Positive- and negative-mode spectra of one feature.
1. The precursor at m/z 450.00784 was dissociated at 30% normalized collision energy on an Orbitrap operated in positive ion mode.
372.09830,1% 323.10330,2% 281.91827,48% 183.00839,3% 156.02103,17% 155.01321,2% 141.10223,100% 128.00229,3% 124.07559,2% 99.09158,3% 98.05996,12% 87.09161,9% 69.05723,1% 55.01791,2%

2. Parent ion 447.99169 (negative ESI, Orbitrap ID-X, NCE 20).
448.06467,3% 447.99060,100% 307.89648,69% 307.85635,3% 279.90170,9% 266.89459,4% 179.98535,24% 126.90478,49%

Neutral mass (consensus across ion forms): 449.0006 from 450.00784 as [M+H]+, 448.9990 from 447.99169 as [M-H]-
Formula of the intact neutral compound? C15H17ClIN3O3
What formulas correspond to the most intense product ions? from the [M+H]+ precursor, 281.91827 C7H6ClINO+, 156.02103 C7H7ClNO+, 141.10223 C7H13N2O+, 98.05996 C5H8NO+, 87.09161 C4H11N2+
Proposed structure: C=CC(=O)N1CCN(C(=O)CNc2cc(I)c(Cl)cc2O)CC1
Substance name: K-Ras(G12C) inhibitor 12
